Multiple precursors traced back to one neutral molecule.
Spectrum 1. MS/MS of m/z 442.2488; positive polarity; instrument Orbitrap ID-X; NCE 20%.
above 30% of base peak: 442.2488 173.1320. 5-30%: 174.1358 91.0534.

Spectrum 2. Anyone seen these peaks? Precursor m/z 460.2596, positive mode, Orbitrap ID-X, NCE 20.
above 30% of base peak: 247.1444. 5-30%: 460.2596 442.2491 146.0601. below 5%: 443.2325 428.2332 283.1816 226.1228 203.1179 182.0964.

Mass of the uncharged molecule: 459.2521 from 442.2488 as [M+H-H2O]+, 459.2523 from 460.2596 as [M+H]+.
Formula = C28H33N3O3
Fragments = from the [M+H-H2O]+ precursor, 174.1358 C8H18N2O2+; 91.0534 C7H7+
Smiles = COCc1ccc(-c2ccc(N(CC(N)C(C)OC)C(=O)C3CC3c3ccccn3)cc2)cc1
